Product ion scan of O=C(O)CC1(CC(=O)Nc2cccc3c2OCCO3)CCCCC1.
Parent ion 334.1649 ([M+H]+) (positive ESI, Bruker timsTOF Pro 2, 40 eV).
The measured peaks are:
152.071 1000 <C8H10NO2+>
123.081 696 <C8H11O+>
178.051 360 <C9H8NO3+>
95.086 251 <C7H11+>
288.161 199 <C17H22NO3+>
316.155 125 <C18H22NO4+>
274.145 116 <C16H20NO3+>
81.070 81 <C6H9+>
107.050 58 <C7H7O+>
97.102 58 <C7H13+>
232.134 58 <C14H18NO2+>
176.072 51 <C10H10NO2+>
119.086 42 <C9H11+>
79.055 41 <C6H7+>
109.102 40 <C8H13+>
135.045 38 <C8H7O2+>
150.055 37 <C8H8NO2+>
137.097 30 <C9H13O+>
141.092 29 <C8H13O2+>
220.061 28 <C11H10NO4+>
CCS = 176.2
